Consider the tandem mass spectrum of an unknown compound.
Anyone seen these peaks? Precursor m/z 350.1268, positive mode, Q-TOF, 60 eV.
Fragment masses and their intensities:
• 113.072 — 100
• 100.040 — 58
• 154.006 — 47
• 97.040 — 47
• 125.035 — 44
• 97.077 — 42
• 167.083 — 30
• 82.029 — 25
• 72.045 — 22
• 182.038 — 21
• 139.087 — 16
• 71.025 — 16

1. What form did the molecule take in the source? [M+H]+
2. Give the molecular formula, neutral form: C17H20ClN3O3
3. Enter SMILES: CC1CN(C(=O)CCc2nnc(C(C)C)o2)c2cccc(Cl)c2O1
